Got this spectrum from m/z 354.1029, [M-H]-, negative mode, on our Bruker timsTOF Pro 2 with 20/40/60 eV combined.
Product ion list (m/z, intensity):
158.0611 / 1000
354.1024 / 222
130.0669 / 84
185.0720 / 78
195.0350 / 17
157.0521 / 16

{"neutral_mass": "355.1103", "precursor_ion": "C17H16N5O2S-", "fragments": "185.0720 C11H9N2O-", "formula": "C17H17N5O2S", "rdbe": "12", "groups": "amide, benzene ring", "smiles": "Cc1ccc(-n2ccc(=O)c(C(=O)Nc3nnc(C(C)C)s3)n2)cc1"}
